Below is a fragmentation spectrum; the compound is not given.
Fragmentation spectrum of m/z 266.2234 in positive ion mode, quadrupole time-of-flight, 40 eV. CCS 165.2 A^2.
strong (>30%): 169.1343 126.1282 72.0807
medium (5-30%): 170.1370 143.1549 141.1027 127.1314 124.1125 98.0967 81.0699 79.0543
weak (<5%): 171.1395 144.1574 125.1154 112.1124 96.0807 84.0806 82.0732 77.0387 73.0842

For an [M+H]+ ion, the uncharged species has mass 266.2234 - 1.0073 = 265.2161 Da.
3 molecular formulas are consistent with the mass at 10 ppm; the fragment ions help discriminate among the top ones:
C12H28FN3O2 -1.6 ppm, 16%
C15H27N3O +2.7 ppm, 90%
C8H24FN9 +8.5 ppm, 39%
Discriminating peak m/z 169.1343: C15H27N3O explains as C9H17N2O+; C8H24FN9 has no candidate.
Top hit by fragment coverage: C15H27N3O [+2.7 ppm, RDBE 4]
Interpretation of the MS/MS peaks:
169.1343 C9H17N2O+, loss of C6H11N
143.1549 C8H19N2+, loss of C7H9NO
141.1027 C7H13N2O+, loss of C8H15N
126.1282 C8H16N+, loss of C7H12N2O
124.1125 C8H14N+, loss of C7H14N2O
98.0967 C6H12N+, loss of C9H16N2O
81.0699 C6H9+, loss of C9H19N3O
79.0543 C6H7+, loss of C9H21N3O
72.0807 C4H10N+, loss of C11H18N2O
Verdict: 1-(cyclohex-2-en-1-yl)-3-[(1-ethylpiperidin-3-yl)methyl]urea, formula C15H27N3O, SMILES N(C(=O)NCC1CCCN(CC)C1)C1C=CCCC1.
